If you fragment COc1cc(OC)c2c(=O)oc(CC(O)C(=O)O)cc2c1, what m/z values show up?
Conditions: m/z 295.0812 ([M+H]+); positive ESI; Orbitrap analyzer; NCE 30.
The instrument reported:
205.0501 [341] = C11H9O4+; 220.0737 [35] = C12H12O4+; 221.0815 [145] = C12H13O4+; 249.0762 [999] = C13H13O5+; 259.0606 [33] = C14H11O5+; 295.0820 [106] = C14H15O7+
